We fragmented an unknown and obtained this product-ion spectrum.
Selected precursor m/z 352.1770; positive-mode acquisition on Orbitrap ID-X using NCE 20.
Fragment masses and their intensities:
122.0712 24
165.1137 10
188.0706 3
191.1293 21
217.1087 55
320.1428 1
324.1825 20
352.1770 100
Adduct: [M+H]+
Neutral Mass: 351.1695
Fragments: 217.1087 C11H13N4O+, 191.1293 C10H15N4+, 122.0712 C6H8N3+
Formula: C19H21N5O2
Smiles: c1ccnc(N2CCN(C3CC(=O)N(c4cccc(C)c4)C3=O)CC2)n1
